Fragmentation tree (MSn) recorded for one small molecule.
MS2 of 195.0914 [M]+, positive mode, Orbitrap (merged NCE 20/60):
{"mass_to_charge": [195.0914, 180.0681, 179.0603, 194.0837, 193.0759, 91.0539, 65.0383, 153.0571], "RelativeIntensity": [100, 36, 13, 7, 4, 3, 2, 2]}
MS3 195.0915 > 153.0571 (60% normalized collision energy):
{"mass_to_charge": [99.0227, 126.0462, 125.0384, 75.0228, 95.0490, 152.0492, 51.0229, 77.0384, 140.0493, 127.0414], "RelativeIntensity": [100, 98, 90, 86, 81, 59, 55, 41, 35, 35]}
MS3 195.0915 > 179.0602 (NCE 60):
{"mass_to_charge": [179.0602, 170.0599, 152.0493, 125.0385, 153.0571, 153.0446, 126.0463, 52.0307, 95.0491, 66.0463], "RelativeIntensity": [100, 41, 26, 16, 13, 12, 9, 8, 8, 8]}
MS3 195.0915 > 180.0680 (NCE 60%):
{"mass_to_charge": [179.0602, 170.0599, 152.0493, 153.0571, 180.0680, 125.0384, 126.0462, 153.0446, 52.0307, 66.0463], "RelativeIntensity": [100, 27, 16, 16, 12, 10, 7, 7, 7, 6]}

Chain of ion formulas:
C13H11N2+ -(C2H4N)-> C11H7N+
C13H11N2+ -(CH4)-> C12H7N2+
C13H11N2+ -(CH3)-> C12H8N2+
Formula: C13H11N2+
Name: 5-methylphenazin-5-ium
Smiles: C[n+]1c2ccccc2nc2ccccc21
